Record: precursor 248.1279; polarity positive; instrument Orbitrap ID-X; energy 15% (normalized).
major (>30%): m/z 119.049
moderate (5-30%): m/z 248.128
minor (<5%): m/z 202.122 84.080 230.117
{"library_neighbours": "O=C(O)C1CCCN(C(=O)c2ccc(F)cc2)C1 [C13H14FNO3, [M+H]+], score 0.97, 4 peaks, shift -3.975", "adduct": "[M+H]+", "formula": "C14H17NO3", "neutral_losses": "CH2O2 (formic acid (or H2O + CO)) to 202.122", "groups": "carboxylic acid, amide, benzene ring, piperidine", "name": "1-(2-METHYLBENZOYL)PIPERIDINE-2-CARBOXYLIC ACID", "smiles": "Cc1ccccc1C(=O)N1CCCCC1C(=O)O"}
